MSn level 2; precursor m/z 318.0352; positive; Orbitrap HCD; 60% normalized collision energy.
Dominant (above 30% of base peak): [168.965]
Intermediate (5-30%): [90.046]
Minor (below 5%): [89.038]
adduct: [M+H]+
formula: C13H12BrN5
fragments: 168.965 C7H6Br+, 90.046 C7H6+, 89.038 C7H5+
groups: benzene ring, aryl bromide
smiles: Cc1nnc2c(NCc3cccc(Br)c3)nccn12
